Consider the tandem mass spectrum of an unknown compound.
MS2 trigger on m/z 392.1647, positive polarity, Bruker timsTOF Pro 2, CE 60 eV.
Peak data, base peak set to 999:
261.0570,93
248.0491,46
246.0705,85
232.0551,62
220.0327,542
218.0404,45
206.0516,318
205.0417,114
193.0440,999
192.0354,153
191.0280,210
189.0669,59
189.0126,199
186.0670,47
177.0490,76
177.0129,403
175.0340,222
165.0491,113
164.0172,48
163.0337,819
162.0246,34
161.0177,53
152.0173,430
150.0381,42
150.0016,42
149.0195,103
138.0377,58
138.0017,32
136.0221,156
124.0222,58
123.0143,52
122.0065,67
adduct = [M+H]+
neutral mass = 391.1566
precursor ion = C19H26N3O4S+
fragments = 206.0516 C10H10N2OS+, 193.0440 C9H9N2OS+, 192.0354 C9H8N2OS+, 191.0280 C9H7N2OS+, 189.0126 C9H5N2OS+, 177.0129 C8H5N2OS+, 175.0340 C9H7N2S+, 163.0337 C8H7N2S+
formula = C19H25N3O4S
rdbe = 9
groups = amide, methoxy, morpholine, thiophene, pyrimidine
smiles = COCc1nc(OC)c2c(C)c(C(=O)N3CCOC4(CCCC4)C3)sc2n1
